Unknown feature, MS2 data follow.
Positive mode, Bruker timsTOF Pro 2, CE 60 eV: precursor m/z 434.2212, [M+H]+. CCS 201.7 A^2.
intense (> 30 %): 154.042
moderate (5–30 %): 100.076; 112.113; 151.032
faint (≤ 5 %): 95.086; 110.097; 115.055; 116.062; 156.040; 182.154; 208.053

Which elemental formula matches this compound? C23H32ClN3O3
Propose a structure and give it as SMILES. N1(C)C(=O)CC(C(=O)N2CCC(C)(CN3CCOCC3)CC2)C1c1cccc(Cl)c1
Name: 5-(3-chlorophenyl)-1-methyl-4-{4-methyl-4-[(morpholin-4-yl)methyl]piperidine-1-carbonyl}pyrrolidin-2-one
